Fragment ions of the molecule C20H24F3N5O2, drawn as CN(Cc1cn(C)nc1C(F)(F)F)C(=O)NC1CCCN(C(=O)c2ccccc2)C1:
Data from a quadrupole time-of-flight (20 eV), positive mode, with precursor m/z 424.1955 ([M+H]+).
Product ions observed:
S > 30 %: m/z 194.0904 231.1133
M 5–30 %: m/z 163.0483 424.1963 367.1747 105.0344
